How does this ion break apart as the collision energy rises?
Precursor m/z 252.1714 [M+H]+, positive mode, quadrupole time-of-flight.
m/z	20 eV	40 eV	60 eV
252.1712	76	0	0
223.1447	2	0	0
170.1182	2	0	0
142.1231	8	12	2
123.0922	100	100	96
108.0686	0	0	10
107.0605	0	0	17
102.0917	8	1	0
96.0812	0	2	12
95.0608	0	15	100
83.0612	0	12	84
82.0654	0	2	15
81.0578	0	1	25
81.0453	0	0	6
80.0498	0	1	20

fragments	142.1231 C8H16NO+, 123.0922 C7H11N2+, 108.0686 C6H8N2+, 107.0605 C6H7N2+, 96.0812 C6H10N+, 83.0612 C4H7N2+, 82.0654 C5H8N+, 81.0578 C5H7N+
formula	C13H21N3O2
smiles	Cn1cc(C(C)(C)C(=O)N2CC(C)(CO)C2)cn1
name	1-[3-(hydroxymethyl)-3-methylazetidin-1-yl]-2-methyl-2-(1-methyl-1H-pyrazol-4-yl)propan-1-one
